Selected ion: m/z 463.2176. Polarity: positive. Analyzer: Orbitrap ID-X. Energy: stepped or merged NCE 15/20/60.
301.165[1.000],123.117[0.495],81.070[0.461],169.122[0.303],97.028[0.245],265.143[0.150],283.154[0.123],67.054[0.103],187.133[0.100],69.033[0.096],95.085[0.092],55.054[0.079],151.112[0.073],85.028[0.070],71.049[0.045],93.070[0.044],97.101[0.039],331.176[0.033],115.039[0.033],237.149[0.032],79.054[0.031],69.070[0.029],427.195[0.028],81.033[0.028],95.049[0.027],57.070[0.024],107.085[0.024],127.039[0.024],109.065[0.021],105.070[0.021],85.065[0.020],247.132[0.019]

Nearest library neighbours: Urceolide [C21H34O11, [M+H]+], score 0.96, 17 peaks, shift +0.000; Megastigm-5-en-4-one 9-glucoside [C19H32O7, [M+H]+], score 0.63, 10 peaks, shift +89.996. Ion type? [M+H]+. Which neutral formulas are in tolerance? C21H34O11 (+0.5 ppm), C26H30N4O2S (+3.0 ppm), C13H32F2N10O2S2 (-3.5 ppm), C16H28F2N10O2S (+3.8 ppm), C15H30ClF3N8O3 (+4.7 ppm); 100 CHNOPSFCl formulas within 5 ppm. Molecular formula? C21H34O11. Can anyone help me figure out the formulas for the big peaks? 331.176 C16H27O7+; 301.165 C15H25O6+; 283.154 C15H23O5+; 265.143 C15H21O4+; 237.149 C14H21O3+.
